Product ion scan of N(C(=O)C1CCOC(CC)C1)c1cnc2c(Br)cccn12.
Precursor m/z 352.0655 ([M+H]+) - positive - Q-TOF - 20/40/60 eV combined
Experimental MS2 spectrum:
**+++, >30%** 352.066
**++, 5-30%** 95.086; 141.092; 155.945; 184.971; 211.982; 237.961
**+, <5%** 156.952; 182.956; 210.974
